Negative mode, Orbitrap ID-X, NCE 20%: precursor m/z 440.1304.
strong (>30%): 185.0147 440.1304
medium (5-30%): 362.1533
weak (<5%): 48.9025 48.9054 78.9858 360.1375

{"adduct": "[M-H]-", "neutral_mass": "441.1392", "precursor_ion": "C19H26N3O5S2-", "formula": "C19H27N3O5S2", "rdbe": "8", "name": "Dofetilide", "smiles": "CN(CCOc1ccc(NS(C)(=O)=O)cc1)CCc1ccc(NS(C)(=O)=O)cc1"}
